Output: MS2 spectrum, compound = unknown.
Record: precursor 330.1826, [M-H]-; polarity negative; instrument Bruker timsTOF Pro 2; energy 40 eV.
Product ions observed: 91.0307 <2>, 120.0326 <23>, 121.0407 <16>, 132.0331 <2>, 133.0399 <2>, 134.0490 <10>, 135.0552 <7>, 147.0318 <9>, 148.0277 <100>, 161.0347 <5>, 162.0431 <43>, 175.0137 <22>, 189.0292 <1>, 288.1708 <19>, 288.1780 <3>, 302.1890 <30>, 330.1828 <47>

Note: [M-H]- assumed; M = 330.1826 + 1.0073 = 331.1899 Da.
There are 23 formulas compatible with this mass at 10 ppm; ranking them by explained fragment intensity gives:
C18H25N3O3 +0.9 ppm, 99%
C12H26N7O2P +4.0 ppm, 99%
C13H26ClN7O +3.4 ppm, 95%
C11H22FN9O2 +5.5 ppm, 87%
C14H29F3NO2P +3.2 ppm, 86%
Fragment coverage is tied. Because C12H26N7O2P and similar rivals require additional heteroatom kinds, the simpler C18H25N3O3 is chosen (+0.9 ppm; RDBE 8).
Fragment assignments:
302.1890 C17H24N3O2-, loss of carbon monoxide (CO)
288.1708 C16H22N3O2-, loss of C2H2O
175.0137 C8H3N2O3-, loss of C10H21N
162.0431 C8H6N2O2-, loss of C10H18NO
148.0277 C7H4N2O2-, loss of C11H20NO
147.0318 C8H5NO2-, loss of C10H19N2O
134.0490 C7H6N2O-, loss of C11H18NO2
121.0407 C6H5N2O-, loss of C12H19NO2
120.0326 C6H4N2O-, loss of C12H20NO2
Give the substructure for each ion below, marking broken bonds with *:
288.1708 *Nc1cc(NC(=O)C(C(C)C)N2CCCCC2)ccc1O*
162.0431 *Nc1ccc2c(c1)NC(=O)CO2
147.0318 *c1ccc2c(c1)NC(=O)CO2
Assigned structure CC(C)C(C(=O)Nc1ccc2c(c1)NC(=O)CO2)N1CCCCC1; molecular formula C18H25N3O3.
